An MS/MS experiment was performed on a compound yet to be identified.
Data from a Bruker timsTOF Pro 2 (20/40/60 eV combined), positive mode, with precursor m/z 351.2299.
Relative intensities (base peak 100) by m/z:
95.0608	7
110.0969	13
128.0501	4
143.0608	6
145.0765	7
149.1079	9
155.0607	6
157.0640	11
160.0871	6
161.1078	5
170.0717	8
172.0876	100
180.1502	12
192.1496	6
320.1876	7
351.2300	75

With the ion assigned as [M+H]+, the free molecule has mass 351.2299 - 1.0073 = 350.2226.
Entry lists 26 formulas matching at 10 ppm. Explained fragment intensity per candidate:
C17H27FN6O -1.2 ppm, 90%
C19H30F4O -1.9 ppm, 58%
C20H26N6 +2.1 ppm, 100%
C19H31ClN4 -3.1 ppm, 32%
C17H30N6S -7.5 ppm, 90%
We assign C20H26N6, which fits the MS/MS peaks best (+2.1 ppm; RDBE = 11).
Working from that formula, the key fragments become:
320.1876 C19H22N5+, loss of methylamine (CH5N)
180.1502 C10H18N3+, loss of C10H9N3
172.0876 C10H10N3+, loss of C10H17N3
170.0717 C10H8N3+, loss of C10H19N3
157.0640 C9H7N3+, loss of C11H20N3
149.1079 C9H13N2+, loss of C11H14N4
145.0765 C9H9N2+, loss of C11H18N4
110.0969 C7H12N+, loss of C13H15N5
95.0608 C5H7N2+, loss of C15H20N4
Rough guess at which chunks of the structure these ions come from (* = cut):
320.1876 *CCCC(CNc1ncnc2cccc(C)c12)C(*)c1ccnn1C
180.1502 *C1CCCN(C)C1c1ccnn1C
172.0876 *CNc1ncnc2cccc(C)c12
170.0717 *CNc1ncnc2cccc(C)c12
Which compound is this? 5-methyl-N-{[(2R,3S)-1-methyl-2-(1-methyl-1H-pyrazol-5-yl)piperidin-3-yl]methyl}quinazolin-4-amine, C20H26N6, SMILES Cc1cccc2ncnc(NCC3CCCN(C)C3c3ccnn3C)c12.
